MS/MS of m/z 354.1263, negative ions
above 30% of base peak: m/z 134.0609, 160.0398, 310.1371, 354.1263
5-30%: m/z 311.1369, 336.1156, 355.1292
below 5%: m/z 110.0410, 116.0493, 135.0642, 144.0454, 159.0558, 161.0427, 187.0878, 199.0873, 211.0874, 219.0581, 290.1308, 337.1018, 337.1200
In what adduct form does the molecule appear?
[M-H]-
Computed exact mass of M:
355.1332
Neutral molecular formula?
C19H18FN3O3
Which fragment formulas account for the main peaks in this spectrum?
336.1156 C19H15FN3O2-, 310.1371 C18H17FN3O-, 219.0581 C11H8FN2O2-, 160.0398 C9H6NO2-, 134.0609 C8H8NO-
What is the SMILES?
NC(=O)c1ccccc1CC(=O)NC1CCN(c2ccccc2F)C1=O
Instrument:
Bruker timsTOF Pro 2
Energy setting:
20 eV
CCS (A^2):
184.7
